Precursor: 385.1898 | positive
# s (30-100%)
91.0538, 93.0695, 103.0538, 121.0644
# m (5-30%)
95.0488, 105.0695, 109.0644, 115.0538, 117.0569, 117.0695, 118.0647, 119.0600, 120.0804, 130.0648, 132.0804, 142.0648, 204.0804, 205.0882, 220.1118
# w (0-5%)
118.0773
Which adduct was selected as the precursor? [M+H]+. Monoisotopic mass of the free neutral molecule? 384.1838. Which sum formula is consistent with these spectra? C25H24N2O2. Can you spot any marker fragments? 91.0538 = benzyl/tropylium. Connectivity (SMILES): Cc1ccc(OCC(=O)NCC(c2ccccc2)c2c[nH]c3ccccc23)cc1. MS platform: Orbitrap ID-X. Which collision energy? NCE 60.
